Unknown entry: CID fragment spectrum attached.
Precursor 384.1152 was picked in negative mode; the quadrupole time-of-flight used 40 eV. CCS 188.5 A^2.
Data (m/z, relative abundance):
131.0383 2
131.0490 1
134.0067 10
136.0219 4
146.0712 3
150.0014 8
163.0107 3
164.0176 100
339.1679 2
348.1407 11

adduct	[M+Cl]-
formula	C17H23N3O3S
smiles	CC(C)(CNC(=O)Cn1ccc(=O)c2sccc21)N1CCOCC1
